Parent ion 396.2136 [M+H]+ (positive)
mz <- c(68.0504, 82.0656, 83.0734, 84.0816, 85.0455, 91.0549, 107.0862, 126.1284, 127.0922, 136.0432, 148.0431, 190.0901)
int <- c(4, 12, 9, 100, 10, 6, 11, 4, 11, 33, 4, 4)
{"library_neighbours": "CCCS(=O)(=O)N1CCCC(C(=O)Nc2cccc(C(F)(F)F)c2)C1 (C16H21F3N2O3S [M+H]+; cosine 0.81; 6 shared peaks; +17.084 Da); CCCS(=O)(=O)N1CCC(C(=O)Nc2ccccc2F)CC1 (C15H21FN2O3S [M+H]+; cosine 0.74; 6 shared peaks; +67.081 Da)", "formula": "C17H31F2N3O3S", "fragments": "136.0432 C4H10NO2S+; 127.0922 C8H12F+; 85.0455 C5H6F+; 84.0816 C5H10N+; 82.0656 C5H8N+", "diagnostic_ions": "84.0816 = tetrahydropyridinium (piperidine type)", "groups": "sulfonamide, urea, piperidine", "smiles": "CCCS(=O)(=O)N1CCC(NC(=O)NC(C)C2CCC(F)(F)CC2)CC1", "name": "1-[1-(4,4-difluorocyclohexyl)ethyl]-3-[1-(propane-1-sulfonyl)piperidin-4-yl]urea", "instrument": "Bruker timsTOF Pro 2", "collision_energy": "60 eV", "ccs": "190.0"}
